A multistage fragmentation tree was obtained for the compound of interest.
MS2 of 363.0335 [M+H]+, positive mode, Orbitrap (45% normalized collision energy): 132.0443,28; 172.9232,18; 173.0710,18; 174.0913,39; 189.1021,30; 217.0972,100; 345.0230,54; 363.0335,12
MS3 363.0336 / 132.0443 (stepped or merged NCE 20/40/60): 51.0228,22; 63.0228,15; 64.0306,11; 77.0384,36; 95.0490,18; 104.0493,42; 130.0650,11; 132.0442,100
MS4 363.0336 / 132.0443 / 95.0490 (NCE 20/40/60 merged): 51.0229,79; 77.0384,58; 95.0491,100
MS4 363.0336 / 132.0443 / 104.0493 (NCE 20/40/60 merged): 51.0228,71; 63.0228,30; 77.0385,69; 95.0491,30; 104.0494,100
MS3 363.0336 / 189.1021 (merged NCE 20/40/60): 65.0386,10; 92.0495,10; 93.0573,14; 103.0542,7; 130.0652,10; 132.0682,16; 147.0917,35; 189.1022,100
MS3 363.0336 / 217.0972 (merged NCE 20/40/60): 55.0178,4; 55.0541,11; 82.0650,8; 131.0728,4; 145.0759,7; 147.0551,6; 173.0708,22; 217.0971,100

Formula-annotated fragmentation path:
C16H16BrN2O3+, minus C8H10BrNO2 gives C8H6NO+, minus CO gives C7H6N+
C16H16BrN2O3+, minus C5H3BrO2 gives C11H13N2O+
C16H16BrN2O3+, minus C4H3BrO gives C12H13N2O2+
Question: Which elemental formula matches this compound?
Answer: C16H15BrN2O3
Question: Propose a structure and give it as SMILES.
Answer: O=C(Nc1cccc(N2CCCCC2=O)c1)c1ccc(Br)o1
